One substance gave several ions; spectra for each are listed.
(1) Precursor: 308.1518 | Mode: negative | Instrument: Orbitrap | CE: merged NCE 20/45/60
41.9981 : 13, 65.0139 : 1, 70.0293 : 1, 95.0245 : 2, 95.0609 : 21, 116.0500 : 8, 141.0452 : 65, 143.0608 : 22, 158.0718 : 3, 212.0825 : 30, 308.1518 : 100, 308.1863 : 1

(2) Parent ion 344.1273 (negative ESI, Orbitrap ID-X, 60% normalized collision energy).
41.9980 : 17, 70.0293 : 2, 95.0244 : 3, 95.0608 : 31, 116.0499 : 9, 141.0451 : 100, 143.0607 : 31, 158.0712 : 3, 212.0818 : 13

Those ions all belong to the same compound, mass 309.1591 from 308.1518 as [M-H]-; 309.1579 from 344.1273 as [M+Cl]-.
Formula: C17H19N5O
Fragments: from the [M+Cl]- precursor, 212.0818 C12H10N3O-; 143.0607 C9H7N2-; 141.0451 C9H5N2-; 95.0608 C5H7N2-; 41.9980 CNO-
Smiles: Cc1cc(C)n(CCC(=O)NN=Cc2c[nH]c3ccccc23)n1
